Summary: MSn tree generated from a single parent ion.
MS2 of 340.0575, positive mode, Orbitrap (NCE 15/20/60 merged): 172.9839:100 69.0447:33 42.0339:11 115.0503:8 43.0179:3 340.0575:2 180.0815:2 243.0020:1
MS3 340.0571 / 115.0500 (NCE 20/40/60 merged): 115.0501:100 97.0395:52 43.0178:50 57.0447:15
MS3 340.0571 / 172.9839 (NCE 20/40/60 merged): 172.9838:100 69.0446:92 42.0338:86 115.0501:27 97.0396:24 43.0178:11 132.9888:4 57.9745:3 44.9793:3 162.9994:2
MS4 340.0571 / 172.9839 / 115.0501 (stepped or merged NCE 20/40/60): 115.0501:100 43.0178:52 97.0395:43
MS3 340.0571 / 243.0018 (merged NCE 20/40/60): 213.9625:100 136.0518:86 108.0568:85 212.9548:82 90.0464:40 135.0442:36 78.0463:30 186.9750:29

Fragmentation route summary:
C17H14N3OS2+, minus C12H9N gives C5H5N2OS2+
Which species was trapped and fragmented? [M+H]+
Formula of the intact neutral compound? C17H13N3OS2
Identify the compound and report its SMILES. n1nc(C)sc1SCC(=O)n1c2ccccc2c2ccccc21
